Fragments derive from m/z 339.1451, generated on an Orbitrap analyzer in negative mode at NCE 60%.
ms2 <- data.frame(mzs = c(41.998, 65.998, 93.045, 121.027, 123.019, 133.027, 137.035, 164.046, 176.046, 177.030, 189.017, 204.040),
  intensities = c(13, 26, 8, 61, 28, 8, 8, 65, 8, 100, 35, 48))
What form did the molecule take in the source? [M-H]-
Best-fit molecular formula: C18H20N4O3
Structure, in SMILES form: Cc1cc(C)c(NC(=O)Cn2c(C)nc3onc(C)c3c2=O)c(C)c1
Proper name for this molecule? 2-{3,6-DIMETHYL-4-OXO-4H,5H-[1,2]OXAZOLO[5,4-D]PYRIMIDIN-5-YL}-N-(2,4,6-TRIMETHYLPHENYL)ACETAMIDE
